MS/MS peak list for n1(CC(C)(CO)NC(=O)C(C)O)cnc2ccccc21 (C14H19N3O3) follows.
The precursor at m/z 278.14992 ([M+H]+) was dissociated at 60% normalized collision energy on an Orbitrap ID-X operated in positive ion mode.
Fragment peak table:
30-100%: 45.03332,70.06478,71.04879,72.04403,84.08038,88.07529,112.07529,119.05996.
